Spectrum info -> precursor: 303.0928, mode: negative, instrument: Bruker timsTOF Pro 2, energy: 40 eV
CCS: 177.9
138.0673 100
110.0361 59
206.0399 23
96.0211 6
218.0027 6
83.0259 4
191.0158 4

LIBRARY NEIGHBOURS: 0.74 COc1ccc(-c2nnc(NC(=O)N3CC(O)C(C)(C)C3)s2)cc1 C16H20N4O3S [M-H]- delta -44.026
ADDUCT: [M-H]-
FORMULA: C14H16N4O2S
FRAGMENTS: 218.0027 C9H4N3O2S-; 206.0399 C9H8N3OS-; 83.0259 C3H3N2O-
SMILES: C(NC1CC1)C(=O)Nc1nc(-c2ccc(OC)cc2)ns1
